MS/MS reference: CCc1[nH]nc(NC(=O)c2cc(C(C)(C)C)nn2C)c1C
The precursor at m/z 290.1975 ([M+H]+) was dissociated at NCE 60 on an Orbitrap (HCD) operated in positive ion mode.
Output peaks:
# mz|I(rel)
41.0387|4
56.0495|5
57.0699|58
81.0447|8
83.0604|80
95.0604|9
96.0557|7
106.0652|4
109.0397|8
121.0761|7
122.0839|9
123.0554|10
124.0506|51
134.0714|32
139.1231|10
147.0918|4
152.0819|39
165.1024|100
216.1248|22
256.1559|6
